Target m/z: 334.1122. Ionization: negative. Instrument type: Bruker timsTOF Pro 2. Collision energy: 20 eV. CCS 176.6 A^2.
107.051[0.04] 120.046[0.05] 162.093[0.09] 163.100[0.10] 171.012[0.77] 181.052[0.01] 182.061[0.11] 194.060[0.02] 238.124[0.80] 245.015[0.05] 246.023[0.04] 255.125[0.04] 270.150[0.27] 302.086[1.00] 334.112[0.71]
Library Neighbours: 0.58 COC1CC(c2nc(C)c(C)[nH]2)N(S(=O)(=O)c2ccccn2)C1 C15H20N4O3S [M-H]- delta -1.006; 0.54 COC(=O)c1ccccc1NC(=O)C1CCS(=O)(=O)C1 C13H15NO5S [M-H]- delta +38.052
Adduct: [M-H]-
Formula: C17H21NO4S
Fragments: 302.086 C16H16NO3S-; 171.012 C7H7O3S-; 162.093 C10H12NO-
Neutral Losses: CH4O (methanol) to 302.086
Groups: phenol, methoxy, aniline nitrogen, sulfonamide, benzene ring
Smiles: COc1ccccc1S(=O)(=O)N(CC(C)C)c1cccc(O)c1
Name: N-(3-hydroxyphenyl)-2-methoxy-N-(2-methylpropyl)benzene-1-sulfonamide
